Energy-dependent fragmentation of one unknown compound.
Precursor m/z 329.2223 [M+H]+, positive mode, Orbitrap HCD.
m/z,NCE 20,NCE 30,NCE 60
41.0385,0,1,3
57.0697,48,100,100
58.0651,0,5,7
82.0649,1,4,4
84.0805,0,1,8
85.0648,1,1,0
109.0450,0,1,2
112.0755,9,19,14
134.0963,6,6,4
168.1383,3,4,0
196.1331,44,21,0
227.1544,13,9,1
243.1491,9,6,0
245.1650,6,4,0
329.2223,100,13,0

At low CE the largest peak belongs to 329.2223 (C20H29N2O2+); by high CE, 57.0697 (C4H9+) is largest.
Annotated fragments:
227.1544 C15H19N2+; 196.1331 C11H18NO2+; 112.0755 C6H10NO+; 57.0697 C4H9+
Which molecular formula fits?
C20H28N2O2
Best-matching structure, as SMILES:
CC1Cc2ccccc2N1C(=O)C1CCN(C(=O)C(C)(C)C)CC1
